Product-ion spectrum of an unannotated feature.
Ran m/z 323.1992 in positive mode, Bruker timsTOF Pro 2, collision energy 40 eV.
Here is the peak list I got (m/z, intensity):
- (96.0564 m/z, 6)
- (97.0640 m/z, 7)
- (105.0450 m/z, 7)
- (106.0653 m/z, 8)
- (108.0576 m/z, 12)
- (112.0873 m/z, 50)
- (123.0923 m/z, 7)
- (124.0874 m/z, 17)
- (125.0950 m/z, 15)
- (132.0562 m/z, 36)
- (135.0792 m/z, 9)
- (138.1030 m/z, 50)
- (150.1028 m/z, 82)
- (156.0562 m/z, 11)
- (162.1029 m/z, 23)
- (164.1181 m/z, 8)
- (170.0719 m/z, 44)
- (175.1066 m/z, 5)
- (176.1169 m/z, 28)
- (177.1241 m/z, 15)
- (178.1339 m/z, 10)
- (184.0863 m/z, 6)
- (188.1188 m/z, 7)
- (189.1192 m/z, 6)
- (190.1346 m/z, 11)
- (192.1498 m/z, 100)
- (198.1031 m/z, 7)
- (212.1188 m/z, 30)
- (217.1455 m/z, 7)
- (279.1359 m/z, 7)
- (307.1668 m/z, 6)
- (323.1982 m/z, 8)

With [M+H]+ as the ion type, we get M = 323.1992 - 1.0073 = 322.1919.
Filtering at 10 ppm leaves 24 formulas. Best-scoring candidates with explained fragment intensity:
C15H23FN6O +0.6 ppm, 75%
C17H27ClN4 -1.6 ppm, 75%
C18H22N6 +4.1 ppm, 90%
Of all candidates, C18H22N6 explains the product ions best (+4.1 ppm, RDBE 11).
Given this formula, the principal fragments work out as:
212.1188 C13H14N3+, loss of C5H9N3
192.1498 C11H18N3+, loss of C7H5N3
176.1169 C10H14N3+, loss of C8H9N3
170.0719 C10H8N3+, loss of C8H15N3
162.1029 C9H12N3+, loss of C9H11N3
150.1028 C8H12N3+, loss of C10H11N3
138.1030 C7H12N3+, loss of C11H11N3
132.0562 C7H6N3+, loss of C11H17N3
112.0873 C5H10N3+, loss of C13H13N3
Substructures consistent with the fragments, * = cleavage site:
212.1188 *C1CN(c2ccc(C#N)nc2)CC1C1CC1
176.1169 *C(c1nc(C(C)C)n[nH]1)C(*)C1CC1
170.0719 *C1CN(c2ccc(C#N)nc2)CC1*
138.1030 *CC(*)c1nc(C(C)C)n[nH]1
Formula C18H22N6 - structure CC(C)c1n[nH]c(C2CN(c3ccc(C#N)nc3)CC2C2CC2)n1.
